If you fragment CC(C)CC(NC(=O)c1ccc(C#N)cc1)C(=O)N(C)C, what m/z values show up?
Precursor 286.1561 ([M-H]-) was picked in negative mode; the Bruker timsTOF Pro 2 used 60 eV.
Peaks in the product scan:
ms2 = [(102.0353, 100, "C7H4N-"), (113.0262, 10, "C8H3N-"), (114.0359, 17, "C8H4N-"), (139.0301, 23, "C9H3N2-"), (141.0458, 6, "C9H5N2-"), (181.0760, 20, "C12H9N2-")]
